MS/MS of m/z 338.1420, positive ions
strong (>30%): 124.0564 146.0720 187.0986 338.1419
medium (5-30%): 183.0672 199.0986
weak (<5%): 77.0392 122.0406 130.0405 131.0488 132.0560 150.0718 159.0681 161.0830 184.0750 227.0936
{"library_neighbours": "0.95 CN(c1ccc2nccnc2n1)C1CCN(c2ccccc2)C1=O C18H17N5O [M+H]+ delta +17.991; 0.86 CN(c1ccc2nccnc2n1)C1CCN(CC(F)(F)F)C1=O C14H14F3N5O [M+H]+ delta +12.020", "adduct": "[M+H]+", "formula": "C18H16FN5O", "groups": "lactam; benzene ring; pyridine; aryl fluoride", "smiles": "CN(c1ccc2nccnc2n1)C1CCN(c2ccccc2F)C1=O", "instrument": "Bruker timsTOF Pro 2", "collision_energy": "20/40/60 eV combined", "ccs": "175.3"}
